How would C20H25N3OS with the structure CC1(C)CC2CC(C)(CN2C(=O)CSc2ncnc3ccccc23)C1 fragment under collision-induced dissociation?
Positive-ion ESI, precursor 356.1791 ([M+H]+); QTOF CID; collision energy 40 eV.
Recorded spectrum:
strong (>30%): 356.1786 [C20H26N3OS+] 203.0276 [C10H7N2OS+] 166.1595 [C11H20N+] 152.1440 [C10H18N+] 131.0608 [C8H7N2+]
medium (5-30%): 210.1315 [C12H20NS+] 205.0427 [C10H9N2OS+] 194.1545 [C12H20NO+] 180.1385 [C11H18NO+] 175.0326 [C9H7N2S+] 154.1595 [C10H20N+] 137.1328 [C10H17+] 135.1172 [C10H15+] 123.1171 [C9H15+] 107.0857 [C8H11+] 96.0809 [C6H10N+] 95.0856 [C7H11+] 81.0699 [C6H9+]
weak (<5%): 177.0486 [C9H9N2S+] 93.0701 [C7H9+]
Collision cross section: 189.2
